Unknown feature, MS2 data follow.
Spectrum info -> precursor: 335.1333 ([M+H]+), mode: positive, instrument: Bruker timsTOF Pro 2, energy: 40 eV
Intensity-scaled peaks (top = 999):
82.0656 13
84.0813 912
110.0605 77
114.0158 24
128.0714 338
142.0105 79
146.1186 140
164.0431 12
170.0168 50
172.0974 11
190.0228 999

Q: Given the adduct [M+H]+, what is the neutral mass? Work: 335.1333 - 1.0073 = 334.1260 Da.
Of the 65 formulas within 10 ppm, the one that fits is C13H17F3N4O3 (+2.2 ppm, RDBE 6).
Breaking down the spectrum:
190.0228 C6H3F3N3O+, loss of C7H15NO2
146.1186 C7H16NO2+, loss of C6H2F3N3O
128.0714 C6H10NO2+, loss of C7H8F3N3O
110.0605 C6H8NO+, loss of C7H10F3N3O2
84.0813 C5H10N+, loss of C8H8F3N3O3; tetrahydropyridinium (piperidine type)
Which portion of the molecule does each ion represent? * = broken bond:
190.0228 *C(=O)Nc1ccc(C(F)(F)F)nn1
146.1186 *N1CCCC(OCCO)C1
128.0714 *OC1CCCN(C(*)=O)C1
110.0605 *C(=O)N1CCCC(*)C1
This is 3-(2-hydroxyethoxy)-N-[6-(trifluoromethyl)pyridazin-3-yl]piperidine-1-carboxamide (C13H17F3N4O3): O=C(Nc1ccc(C(F)(F)F)nn1)N1CCCC(OCCO)C1
